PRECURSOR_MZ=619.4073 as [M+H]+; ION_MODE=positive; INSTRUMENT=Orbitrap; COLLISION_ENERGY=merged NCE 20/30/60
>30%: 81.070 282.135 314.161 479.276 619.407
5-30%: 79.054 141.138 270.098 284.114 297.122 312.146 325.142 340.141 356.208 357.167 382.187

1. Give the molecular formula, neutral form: C34H50N8O3
2. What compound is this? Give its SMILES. N(c1ncc2c(n1)N(C(C)C)C(CC)C(=O)N2C)c1ccc(C(=O)NC2CCC(N3CCN(CC4CC4)CC3)CC2)cc1OC
3. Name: Volasertib
